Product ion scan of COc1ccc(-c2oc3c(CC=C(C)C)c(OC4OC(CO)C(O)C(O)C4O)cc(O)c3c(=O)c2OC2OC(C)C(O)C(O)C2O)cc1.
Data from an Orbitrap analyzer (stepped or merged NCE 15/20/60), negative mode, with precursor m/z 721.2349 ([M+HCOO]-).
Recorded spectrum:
Low abundance [0-5%]: [175.0034	217.0496	308.0309	323.0540	366.1090 [C21H18O6-]	555.1845 [C29H31O11-]]
Less abundant [5-30%]: [281.0442	297.0391	309.0392	323.0910	351.0858 [C20H15O6-]	352.0935 [C20H16O6-]	409.1269 [C23H21O7-]]
Abundant [30-100%]: [367.1168 [C21H19O6-]	513.1743 [C27H29O10-]	529.1688 [C27H29O11-]]
